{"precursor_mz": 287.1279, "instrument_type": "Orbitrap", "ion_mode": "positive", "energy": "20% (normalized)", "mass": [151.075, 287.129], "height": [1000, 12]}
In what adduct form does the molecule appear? [M+H]+
Mass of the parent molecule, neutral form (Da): 286.1205
Formula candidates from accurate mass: C17H18O4 (+0.4 ppm), C11H19N4O3P (+4.0 ppm), C18H14N4 (-4.3 ppm), C12H18F4O3 (+4.9 ppm); 17 CHNOPSFCl formulas within 5 ppm
Suggest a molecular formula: C17H18O4
Precursor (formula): C17H19O4+
What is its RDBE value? 9
So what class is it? Linear 1,3-diarylpropanoids
Q: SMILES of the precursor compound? COc1cccc(OC)c1CCC(=O)c1ccc(O)cc1
Compound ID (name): Cochinchinenin A
